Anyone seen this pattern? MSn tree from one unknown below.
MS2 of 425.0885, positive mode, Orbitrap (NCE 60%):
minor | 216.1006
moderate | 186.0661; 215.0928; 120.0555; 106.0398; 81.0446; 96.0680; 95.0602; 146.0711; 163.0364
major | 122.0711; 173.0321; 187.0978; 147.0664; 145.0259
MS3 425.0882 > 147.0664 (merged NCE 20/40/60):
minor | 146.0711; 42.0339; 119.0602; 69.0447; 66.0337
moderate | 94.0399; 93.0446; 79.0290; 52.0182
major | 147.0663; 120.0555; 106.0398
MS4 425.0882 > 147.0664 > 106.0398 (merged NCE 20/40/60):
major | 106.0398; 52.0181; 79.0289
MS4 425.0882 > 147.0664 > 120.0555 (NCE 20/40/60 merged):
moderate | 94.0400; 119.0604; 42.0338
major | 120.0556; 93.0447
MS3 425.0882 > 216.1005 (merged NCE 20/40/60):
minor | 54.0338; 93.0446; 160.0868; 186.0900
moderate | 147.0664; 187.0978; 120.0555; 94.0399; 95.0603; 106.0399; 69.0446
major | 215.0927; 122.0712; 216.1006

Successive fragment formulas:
C18H16F3N4O3S+ -(C11H9F3O3S)-> C7H7N4+ -(C2H3N)-> C5H4N3+
C18H16F3N4O3S+ -(C11H9F3O3S)-> C7H7N4+ -(CHN)-> C6H6N3+
ADDUCT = [M+H]+
FORMULA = C18H15F3N4O3S
SMILES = O=S(=O)(NCCn1ccn2nc(-c3ccco3)cc12)c1ccc(C(F)(F)F)cc1
